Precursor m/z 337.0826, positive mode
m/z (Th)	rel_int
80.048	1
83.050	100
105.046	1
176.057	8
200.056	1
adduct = [M+H]+
formula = C13H15F3N2O3S
fragments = 83.050 C5H7O+
smiles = CC1CC1C(=O)Nc1cc(C(F)(F)F)ccc1NS(C)(=O)=O
name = N-[2-methanesulfonamido-5-(trifluoromethyl)phenyl]-2-methylcyclopropane-1-carboxamide
instrument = Bruker timsTOF Pro 2
collision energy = 60 eV
ccs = 171.5
